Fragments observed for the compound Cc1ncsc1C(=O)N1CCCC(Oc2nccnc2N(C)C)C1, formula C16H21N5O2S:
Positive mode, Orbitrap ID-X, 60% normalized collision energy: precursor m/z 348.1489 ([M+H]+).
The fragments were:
126.0006: 999 | 84.0805: 433 | 56.0493: 330 C3H6N+ | 55.0541: 137 C4H7+ | 222.0841: 77 | 209.0746: 59 | 195.0730: 51 | 202.0776: 49 | 193.0573: 49 C10H11NOS+ | 98.0057: 47 | 140.0818: 42 | 67.0540: 41 | 42.0337: 37 C2H4N+ | 250.1154: 33 | 82.0649: 31 | 125.0582: 22 | 187.0479: 21
